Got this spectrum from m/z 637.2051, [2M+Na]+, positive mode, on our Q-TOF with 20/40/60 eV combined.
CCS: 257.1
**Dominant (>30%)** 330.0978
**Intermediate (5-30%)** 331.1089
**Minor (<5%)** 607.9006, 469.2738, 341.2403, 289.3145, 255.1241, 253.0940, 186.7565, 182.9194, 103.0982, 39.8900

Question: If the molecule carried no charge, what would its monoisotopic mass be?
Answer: 307.1088
Question: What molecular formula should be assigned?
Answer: C15H18ClN3O2
Question: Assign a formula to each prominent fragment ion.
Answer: 330.0978 C15H18ClN3NaO2+
